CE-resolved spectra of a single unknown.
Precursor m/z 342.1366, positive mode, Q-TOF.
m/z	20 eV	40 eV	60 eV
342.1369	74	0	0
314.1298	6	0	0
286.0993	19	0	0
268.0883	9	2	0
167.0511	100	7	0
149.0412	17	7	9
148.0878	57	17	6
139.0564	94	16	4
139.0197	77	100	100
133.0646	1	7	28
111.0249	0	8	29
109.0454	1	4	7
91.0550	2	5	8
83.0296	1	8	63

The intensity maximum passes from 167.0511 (C9H8FO2+) at low energy to 139.0197 (C7H4FO2+) at high energy.
Q: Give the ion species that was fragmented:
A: [M+H]+
Q: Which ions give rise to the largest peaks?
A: 167.0511 C9H8FO2+, 149.0412 C9H6FO+, 139.0564 C8H8FO+, 139.0197 C7H4FO2+, 133.0646 C9H9O+, 111.0249 C6H4FO+, 83.0296 C5H4F+
Q: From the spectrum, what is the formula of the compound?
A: C17H16FN5O2
Q: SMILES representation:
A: CCOc1c(F)cccc1C(=O)Nc1ccc(C)c(-n2cnnn2)c1
Q: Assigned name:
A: 2-ethoxy-3-fluoro-N-[4-methyl-3-(1H-1,2,3,4-tetrazol-1-yl)phenyl]benzamide
